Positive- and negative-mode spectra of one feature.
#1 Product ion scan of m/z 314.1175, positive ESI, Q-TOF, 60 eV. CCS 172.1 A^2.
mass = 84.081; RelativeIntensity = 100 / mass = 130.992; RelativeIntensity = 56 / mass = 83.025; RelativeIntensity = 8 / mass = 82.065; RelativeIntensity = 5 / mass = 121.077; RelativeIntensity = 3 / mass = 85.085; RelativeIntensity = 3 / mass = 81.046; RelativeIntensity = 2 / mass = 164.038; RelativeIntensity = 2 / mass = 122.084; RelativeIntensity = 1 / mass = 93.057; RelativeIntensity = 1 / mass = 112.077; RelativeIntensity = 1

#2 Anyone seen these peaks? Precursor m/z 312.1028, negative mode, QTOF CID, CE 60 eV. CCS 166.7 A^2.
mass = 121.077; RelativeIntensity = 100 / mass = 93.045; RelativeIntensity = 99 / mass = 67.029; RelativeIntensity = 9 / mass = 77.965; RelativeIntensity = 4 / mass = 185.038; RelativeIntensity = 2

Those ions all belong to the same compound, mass 313.1102 from 314.1175 as [M+H]+, 313.1101 from 312.1028 as [M-H]-.
formula	C13H19N3O4S
fragments	from the [M+H]+ precursor, 130.992 C3H3N2O2S+, 121.077 C7H9N2+, 84.081 C5H10N+, 82.065 C5H8N+
smiles	CC1(C(=O)O)CCCN1S(=O)(=O)c1cnn(C2CCC2)c1
